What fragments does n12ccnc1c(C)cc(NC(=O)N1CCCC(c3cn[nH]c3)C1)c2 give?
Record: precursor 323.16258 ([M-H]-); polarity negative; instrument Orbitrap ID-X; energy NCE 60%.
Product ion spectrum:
mz=41.99806 int=15.7 <CNO->
mz=80.03743 int=7.9 <C4H4N2->
mz=93.04524 int=2.8 <C5H5N2->
mz=106.05315 int=6.0 <C6H6N2->
mz=107.02451 int=6.3
mz=121.04017 int=2.2 <C6H5N2O->
mz=144.05624 int=3.5 <C8H6N3->
mz=146.07172 int=23.2 <C8H8N3->
mz=150.10295 int=100.0 <C8H12N3->
mz=172.05101 int=25.4 <C9H6N3O->
